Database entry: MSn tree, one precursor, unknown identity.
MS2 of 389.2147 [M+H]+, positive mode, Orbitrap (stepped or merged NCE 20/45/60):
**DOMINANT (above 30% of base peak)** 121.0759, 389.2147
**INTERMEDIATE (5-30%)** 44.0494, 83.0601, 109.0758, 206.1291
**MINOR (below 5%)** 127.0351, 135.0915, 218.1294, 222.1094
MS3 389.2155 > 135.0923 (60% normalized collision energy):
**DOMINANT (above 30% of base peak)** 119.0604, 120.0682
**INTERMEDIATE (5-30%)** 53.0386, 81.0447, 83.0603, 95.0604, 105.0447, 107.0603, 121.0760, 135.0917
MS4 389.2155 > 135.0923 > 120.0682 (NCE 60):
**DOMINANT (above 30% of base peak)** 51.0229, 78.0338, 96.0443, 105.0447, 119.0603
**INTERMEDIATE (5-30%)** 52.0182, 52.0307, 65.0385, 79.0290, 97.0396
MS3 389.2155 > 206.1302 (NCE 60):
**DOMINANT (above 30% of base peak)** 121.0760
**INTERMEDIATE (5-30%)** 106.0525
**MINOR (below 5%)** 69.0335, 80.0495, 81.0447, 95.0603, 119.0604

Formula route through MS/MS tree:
C21H27F2N4O+ -(C10H11F2N)-> C11H16N3O+
State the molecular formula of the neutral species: C21H26F2N4O
Annotation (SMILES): Cn1ccnc1C1CN(CCCc2c(F)cccc2F)CC1NC(=O)C1CC1
